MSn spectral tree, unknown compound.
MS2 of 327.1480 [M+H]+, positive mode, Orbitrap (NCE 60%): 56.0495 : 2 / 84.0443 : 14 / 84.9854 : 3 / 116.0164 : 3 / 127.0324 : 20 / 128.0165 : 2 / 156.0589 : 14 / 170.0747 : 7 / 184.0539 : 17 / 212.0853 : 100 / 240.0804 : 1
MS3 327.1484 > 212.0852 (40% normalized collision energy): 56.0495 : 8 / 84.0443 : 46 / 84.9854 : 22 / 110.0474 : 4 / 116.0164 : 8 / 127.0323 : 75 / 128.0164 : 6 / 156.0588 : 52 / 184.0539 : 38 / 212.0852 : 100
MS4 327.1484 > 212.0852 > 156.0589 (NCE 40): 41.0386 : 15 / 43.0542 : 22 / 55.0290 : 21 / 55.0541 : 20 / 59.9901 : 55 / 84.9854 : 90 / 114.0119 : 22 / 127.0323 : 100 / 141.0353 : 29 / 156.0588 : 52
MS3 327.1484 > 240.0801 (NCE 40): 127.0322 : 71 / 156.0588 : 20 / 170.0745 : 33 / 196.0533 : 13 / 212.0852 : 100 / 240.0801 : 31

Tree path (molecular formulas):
C14H23N4O3S+ -(C5H9NO2)-> C9H14N3OS+ -(C3H4O)-> C6H10N3S+
C14H23N4O3S+ -(C4H9NO)-> C10H14N3O2S+
Identify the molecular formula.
C14H22N4O3S
Putative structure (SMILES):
CC(C)c1nnc(N2CCOC(C(=O)N3CCOCC3)C2)s1
